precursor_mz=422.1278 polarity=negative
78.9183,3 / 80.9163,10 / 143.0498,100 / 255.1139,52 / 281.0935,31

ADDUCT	[M-H]-
FORMULA	C23H22ClN3O3
PRECURSOR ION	C23H21ClN3O3-
GROUPS	amide; benzene ring; aryl chloride
SMILES	N(C(=O)CC(C)=NNC(=O)COc1ccc2ccccc2c1)c1cccc(Cl)c1C
INSTRUMENT	Orbitrap ID-X
COLLISION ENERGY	NCE 15
